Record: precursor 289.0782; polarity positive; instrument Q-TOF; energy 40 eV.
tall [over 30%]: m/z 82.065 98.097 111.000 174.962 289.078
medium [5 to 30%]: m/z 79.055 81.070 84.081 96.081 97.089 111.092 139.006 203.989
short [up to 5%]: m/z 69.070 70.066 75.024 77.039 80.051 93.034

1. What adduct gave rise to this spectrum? [M+H]+
2. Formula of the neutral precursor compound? C12H17ClN2O2S
3. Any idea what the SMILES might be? O=S(=O)(NCC1CCCNC1)c1ccccc1Cl
4. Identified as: 2-chloro-N-[(piperidin-3-yl)methyl]benzene-1-sulfonamide
